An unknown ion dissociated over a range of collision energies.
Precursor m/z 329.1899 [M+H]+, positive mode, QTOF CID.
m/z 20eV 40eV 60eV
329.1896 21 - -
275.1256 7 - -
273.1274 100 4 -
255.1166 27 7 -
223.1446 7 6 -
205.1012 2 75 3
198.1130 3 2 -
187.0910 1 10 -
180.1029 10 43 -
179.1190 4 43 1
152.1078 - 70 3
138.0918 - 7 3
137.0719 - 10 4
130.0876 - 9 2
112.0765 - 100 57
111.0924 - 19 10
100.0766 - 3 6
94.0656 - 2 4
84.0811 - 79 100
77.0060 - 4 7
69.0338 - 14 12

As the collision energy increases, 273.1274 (C12H21N2O3S+) gives way to 84.0811 (C5H10N+) as the dominant ion.
FRAGMENTS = 273.1274 C12H21N2O3S+; 255.1166 C12H19N2O2S+; 180.1029 C10H14NO2+; 179.1190 C10H15N2O+; 152.1078 C9H14NO+; 112.0765 C6H10NO+; 111.0924 C6H11N2+; 84.0811 C5H10N+
FORMULA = C16H28N2O3S
SMILES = CC(C)(C)S(=O)CCNC(=O)C1CCCN(C(=O)C2CC2)C1
NAME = 1-cyclopropanecarbonyl-N-[2-(2-methylpropane-2-sulfinyl)ethyl]piperidine-3-carboxamide
